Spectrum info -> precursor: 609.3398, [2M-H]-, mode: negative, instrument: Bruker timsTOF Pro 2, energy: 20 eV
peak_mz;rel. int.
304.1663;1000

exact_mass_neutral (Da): 305.1739
Anyone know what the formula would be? C16H23N3O3
